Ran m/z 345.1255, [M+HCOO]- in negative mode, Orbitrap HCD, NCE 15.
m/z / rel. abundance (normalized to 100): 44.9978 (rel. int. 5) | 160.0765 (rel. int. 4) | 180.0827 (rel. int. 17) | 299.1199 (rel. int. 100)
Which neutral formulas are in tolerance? C17H17FN2O2 (-0.4 ppm), C12H18ClFN6 (+2.5 ppm), C19H21ClO (-2.7 ppm); 19 CHNOPSFCl formulas within 5 ppm. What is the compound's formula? C17H17FN2O2. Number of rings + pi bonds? 10. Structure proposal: O=C(Nc1ccccc1)N1CCOC(c2ccc(F)cc2)C1.
